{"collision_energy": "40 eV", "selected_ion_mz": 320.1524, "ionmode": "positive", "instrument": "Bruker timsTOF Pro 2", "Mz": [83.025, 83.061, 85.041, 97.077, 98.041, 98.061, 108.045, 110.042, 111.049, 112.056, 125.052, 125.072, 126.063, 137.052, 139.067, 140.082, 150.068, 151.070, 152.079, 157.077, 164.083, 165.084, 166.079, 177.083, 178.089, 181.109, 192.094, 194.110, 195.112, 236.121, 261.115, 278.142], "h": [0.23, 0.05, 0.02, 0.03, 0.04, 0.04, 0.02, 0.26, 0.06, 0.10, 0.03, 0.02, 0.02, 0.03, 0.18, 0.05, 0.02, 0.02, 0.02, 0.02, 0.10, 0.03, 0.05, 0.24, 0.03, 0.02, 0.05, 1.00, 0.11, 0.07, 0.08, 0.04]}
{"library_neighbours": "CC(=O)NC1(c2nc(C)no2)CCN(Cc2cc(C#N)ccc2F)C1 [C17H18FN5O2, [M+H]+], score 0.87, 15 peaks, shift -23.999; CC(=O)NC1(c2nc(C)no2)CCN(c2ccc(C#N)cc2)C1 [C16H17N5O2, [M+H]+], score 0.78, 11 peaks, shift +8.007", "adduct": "[M+H]+", "formula": "C15H18FN5O2", "smiles": "CC(=O)NC1(c2nc(C)no2)CCN(Cc2ccncc2F)C1", "name": "N-{1-[(3-fluoropyridin-4-yl)methyl]-3-(3-methyl-1,2,4-oxadiazol-5-yl)pyrrolidin-3-yl}acetamide"}
